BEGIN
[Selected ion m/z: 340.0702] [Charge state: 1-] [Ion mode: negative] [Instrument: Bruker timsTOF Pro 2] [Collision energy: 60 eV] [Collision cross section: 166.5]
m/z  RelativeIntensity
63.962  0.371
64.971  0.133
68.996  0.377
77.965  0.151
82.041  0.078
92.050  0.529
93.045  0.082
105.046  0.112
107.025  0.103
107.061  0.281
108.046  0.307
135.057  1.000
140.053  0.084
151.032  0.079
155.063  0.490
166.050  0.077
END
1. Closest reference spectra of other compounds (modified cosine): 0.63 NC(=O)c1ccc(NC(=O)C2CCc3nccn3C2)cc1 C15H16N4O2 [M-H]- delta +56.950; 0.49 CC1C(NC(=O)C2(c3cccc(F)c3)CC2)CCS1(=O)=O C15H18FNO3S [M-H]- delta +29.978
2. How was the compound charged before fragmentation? [M-H]-
3. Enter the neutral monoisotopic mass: 341.0769
4. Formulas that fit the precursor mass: C10H14F3N5O3S (+1.6 ppm), C8H19F3N3O4PS (-3.3 ppm), C10H19F4NO3S2 (+9.5 ppm); 90 CHNOPSFCl formulas within 10 ppm
5. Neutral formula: C10H14F3N5O3S
6. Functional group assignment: lactam, sulfonamide, trifluoromethyl
7. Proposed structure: C1(=O)C(NS(=O)(=O)c2cnnn2C)CCCN1CC(F)(F)F
